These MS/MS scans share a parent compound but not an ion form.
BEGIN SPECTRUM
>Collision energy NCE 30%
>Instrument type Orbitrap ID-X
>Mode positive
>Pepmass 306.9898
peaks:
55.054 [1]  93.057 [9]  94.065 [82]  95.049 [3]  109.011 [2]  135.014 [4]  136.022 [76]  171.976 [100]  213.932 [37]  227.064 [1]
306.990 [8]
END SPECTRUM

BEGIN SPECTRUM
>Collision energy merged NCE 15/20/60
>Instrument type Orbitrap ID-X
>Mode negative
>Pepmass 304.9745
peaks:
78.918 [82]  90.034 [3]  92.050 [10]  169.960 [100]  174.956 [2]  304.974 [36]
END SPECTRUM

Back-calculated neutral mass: 305.9825 from 306.9898 as [M+H]+, 305.9818 from 304.9745 as [M-H]-.
formula: C13H11BrN2S
fragments: from the [M+H]+ precursor, 213.932 C7H5BrNS+; 171.976 C6H7BrN+; 136.022 C7H6NS+; 94.065 C6H8N+; 93.057 C6H7N+
smiles: S=C(Nc1ccccc1)Nc1ccccc1Br
